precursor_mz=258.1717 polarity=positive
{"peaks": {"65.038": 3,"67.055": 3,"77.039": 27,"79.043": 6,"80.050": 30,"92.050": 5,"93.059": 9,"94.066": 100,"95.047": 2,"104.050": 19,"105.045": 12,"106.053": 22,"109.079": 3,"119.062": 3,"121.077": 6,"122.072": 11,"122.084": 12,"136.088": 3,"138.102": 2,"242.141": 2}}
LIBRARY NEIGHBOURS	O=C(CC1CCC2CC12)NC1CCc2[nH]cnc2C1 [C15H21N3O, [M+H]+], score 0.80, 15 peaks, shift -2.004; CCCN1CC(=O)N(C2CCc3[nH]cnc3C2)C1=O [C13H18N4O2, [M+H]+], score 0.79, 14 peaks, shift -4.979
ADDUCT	[M+H]+
NEUTRAL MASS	257.1640
FORMULA	C14H19N5
SMILES	Cc1cc(CNc2ccnc(C(C)C)n2)cc(N)n1
NAME	N-[(2-amino-6-methylpyridin-4-yl)methyl]-2-(propan-2-yl)pyrimidin-4-amine
INSTRUMENT	Bruker timsTOF Pro 2
COLLISION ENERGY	60 eV
CCS	169.6
